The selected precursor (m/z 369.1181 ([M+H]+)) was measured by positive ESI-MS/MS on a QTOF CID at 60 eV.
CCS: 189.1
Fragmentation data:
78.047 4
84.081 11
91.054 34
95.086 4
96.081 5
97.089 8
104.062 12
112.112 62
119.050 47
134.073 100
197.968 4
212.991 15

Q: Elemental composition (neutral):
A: C17H25BrN2O2
Q: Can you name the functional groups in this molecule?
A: amide; methoxy; secondary amine; benzene ring; piperidine; aryl bromide
Q: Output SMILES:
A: c1(Br)cc(C(C)NC(=O)C2NCCCC2(C)C)ccc1OC
